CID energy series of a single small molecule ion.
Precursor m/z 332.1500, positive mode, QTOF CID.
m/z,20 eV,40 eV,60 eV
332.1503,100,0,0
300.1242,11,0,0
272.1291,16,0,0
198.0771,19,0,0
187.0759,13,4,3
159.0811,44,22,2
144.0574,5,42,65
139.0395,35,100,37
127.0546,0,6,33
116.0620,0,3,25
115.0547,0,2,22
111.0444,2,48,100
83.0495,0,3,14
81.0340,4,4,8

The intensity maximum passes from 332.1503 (C18H22NO5+) at low energy to 111.0444 (C6H7O2+) at high energy.
ADDUCT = [M+H]+
FRAGMENTS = 300.1242 C17H18NO4+; 272.1291 C16H18NO3+; 198.0771 C9H12NO4+; 187.0759 C12H11O2+; 159.0811 C11H11O+; 144.0574 C10H8O+; 139.0395 C7H7O3+; 127.0546 C10H7+
FORMULA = C18H21NO5
NAME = 1-[5-(methoxymethyl)furan-2-carbonyl]-5-(3-methoxyphenyl)pyrrolidin-3-ol
SMILES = COCc1ccc(C(=O)N2CC(O)CC2c2cccc(OC)c2)o1
